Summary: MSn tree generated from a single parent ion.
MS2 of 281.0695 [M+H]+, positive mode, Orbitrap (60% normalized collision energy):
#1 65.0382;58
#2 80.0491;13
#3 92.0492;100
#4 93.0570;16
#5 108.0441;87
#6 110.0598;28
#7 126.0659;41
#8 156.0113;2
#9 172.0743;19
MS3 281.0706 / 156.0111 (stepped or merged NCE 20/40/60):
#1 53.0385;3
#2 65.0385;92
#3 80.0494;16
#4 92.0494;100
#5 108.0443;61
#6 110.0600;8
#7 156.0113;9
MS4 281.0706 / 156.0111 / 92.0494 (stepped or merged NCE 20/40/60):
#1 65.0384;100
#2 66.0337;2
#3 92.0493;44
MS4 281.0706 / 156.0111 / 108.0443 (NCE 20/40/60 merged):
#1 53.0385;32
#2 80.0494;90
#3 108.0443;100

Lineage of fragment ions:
C11H13N4O3S+, minus C5H7N3O gives C6H6NO2S+, minus O2S gives C6H6N+
C11H13N4O3S+, minus C5H7N3O gives C6H6NO2S+, minus OS gives C6H6NO+
formula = C11H12N4O3S
class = Benzenoids > Benzene and substituted derivatives > Benzenesulfonamides
smiles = COc1cnc(NS(=O)(=O)c2ccc(N)cc2)nc1
name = sulfameter
